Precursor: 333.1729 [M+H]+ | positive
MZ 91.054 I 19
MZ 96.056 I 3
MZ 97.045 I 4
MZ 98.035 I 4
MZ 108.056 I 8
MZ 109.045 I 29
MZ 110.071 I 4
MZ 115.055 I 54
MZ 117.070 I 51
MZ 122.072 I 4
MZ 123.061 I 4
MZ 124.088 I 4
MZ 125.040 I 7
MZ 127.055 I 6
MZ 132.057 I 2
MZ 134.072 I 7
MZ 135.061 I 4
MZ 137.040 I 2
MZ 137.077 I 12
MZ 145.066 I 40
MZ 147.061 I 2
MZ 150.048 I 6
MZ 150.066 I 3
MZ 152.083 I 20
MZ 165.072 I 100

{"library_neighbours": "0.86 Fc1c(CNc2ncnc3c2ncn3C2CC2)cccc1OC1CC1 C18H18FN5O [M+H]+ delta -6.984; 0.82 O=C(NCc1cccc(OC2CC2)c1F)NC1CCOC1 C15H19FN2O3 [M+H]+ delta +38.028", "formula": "C17H21FN4O2", "precursor_ion": "C17H22FN4O2+", "fragments": "165.072 C10H10FO+, 117.070 C9H9+, 115.055 C9H7+", "smiles": "Fc1c(CNCC2CCC(c3ncn[nH]3)O2)cccc1OC1CC1", "instrument": "Bruker timsTOF Pro 2", "collision_energy": "40 eV", "ccs": "179.1"}
